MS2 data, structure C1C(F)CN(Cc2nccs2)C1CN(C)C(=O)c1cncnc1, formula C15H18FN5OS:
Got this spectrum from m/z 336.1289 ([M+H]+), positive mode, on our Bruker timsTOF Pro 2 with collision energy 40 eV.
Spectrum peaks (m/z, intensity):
{"mzs": [80.050, 86.006, 94.066, 98.006, 107.024, 112.022, 114.072, 120.056, 177.048, 199.070, 202.098, 208.088, 222.105, 224.120, 231.125, 251.131], "intensities": [60, 89, 788, 564, 570, 80, 999, 623, 76, 170, 95, 596, 66, 138, 79, 372], "label": ["C5H6N+", "C3H4NS+", "C6H8N+", "C4H4NS+", "C5H3N2O+", "C5H6NS+", "C6H9FN+", "C6H6N3+", "C9H9N2S+", "C9H12FN2S+", "C11H12N3O+", "C10H11FN3O+", "C11H16N3S+", "C11H15FN3O+", "C12H15N4O+", "C12H16FN4O+"]}
